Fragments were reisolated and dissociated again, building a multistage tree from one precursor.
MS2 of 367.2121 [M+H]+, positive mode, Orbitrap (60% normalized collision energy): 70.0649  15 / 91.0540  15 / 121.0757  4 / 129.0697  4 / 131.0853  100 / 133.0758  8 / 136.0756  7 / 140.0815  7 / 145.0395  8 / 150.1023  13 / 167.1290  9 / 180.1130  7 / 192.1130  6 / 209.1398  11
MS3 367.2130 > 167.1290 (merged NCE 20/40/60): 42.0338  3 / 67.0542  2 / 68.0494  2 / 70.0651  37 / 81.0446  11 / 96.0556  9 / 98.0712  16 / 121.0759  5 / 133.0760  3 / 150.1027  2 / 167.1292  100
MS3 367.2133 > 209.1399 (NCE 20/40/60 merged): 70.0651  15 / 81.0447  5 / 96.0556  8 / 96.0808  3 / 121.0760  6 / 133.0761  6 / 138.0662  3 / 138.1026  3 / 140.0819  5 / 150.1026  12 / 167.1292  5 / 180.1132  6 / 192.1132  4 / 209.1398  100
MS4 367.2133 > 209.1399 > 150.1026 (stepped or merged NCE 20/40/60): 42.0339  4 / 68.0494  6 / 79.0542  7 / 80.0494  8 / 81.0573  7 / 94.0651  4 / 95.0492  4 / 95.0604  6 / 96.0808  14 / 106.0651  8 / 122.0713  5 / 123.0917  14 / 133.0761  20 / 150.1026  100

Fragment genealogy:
C21H27N4O2+ -(C13H12O2)-> C8H15N4+
C21H27N4O2+ -(C11H10O)-> C10H17N4O+ -(C2H5NO)-> C8H12N3+
{"formula": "C21H26N4O2", "smiles": "CC(=O)Nc1cn[nH]c1C1CCCN(C(=O)C2CCCc3ccccc32)C1"}
